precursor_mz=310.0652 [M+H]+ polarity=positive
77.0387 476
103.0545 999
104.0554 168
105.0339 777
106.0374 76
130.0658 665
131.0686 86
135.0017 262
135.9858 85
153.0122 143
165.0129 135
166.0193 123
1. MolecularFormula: C16H11N3O2S
2. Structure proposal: O=c1c2sccc2ncn1Cc1cc(-c2ccccc2)on1
3. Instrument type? Bruker timsTOF Pro 2
4. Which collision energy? 40 eV
5. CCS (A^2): 174.1
